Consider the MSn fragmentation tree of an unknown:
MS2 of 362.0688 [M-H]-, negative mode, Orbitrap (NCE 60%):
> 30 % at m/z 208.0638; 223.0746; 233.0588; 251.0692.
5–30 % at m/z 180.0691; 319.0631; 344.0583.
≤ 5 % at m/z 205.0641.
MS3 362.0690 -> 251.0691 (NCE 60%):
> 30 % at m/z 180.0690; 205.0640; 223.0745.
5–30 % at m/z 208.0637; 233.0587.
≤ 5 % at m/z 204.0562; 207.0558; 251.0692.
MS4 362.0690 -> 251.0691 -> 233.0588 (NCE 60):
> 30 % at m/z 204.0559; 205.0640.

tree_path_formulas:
C20H13ClN3O2- -(C6H4Cl)-> C14H9N3O2- -(H2O)-> C14H7N3O-
State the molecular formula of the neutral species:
C20H14ClN3O2
Molecule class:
Benzimidazoles / Phenylbenzimidazoles
Compound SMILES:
NC(=O)c1ccc2nc(-c3ccc(Oc4ccc(Cl)cc4)cc3)[nH]c2c1
